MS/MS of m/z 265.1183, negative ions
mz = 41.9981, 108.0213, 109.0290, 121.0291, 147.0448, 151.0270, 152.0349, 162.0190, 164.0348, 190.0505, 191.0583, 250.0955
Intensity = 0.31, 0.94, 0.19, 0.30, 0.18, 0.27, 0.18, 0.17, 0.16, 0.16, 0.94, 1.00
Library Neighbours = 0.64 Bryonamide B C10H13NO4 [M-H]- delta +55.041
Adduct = [M-H]-
Candidate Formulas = C8H19ClN6O2 (-0.8 ppm), C11H20F2N2OS (-3.2 ppm), C13H18N2O4 (-4.1 ppm); 7 CHNOPSFCl formulas within 5 ppm
Formula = C13H18N2O4
Fragments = 250.0955 C12H14N2O4-; 191.0583 C10H9NO3-; 151.0270 C7H5NO3-; 147.0448 C9H7O2-; 121.0291 C7H5O2-; 109.0290 C6H5O2-; 108.0213 C6H4O2-; 41.9981 CNO-
Neutral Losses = CH3 (a methyl radical) to 250.0955
Diagnostic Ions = 41.9981 = cyanate
Smiles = COc1ccc(O)c(C(=O)NCC2CNCCO2)c1
Instrument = Orbitrap ID-X
Collision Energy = NCE 60
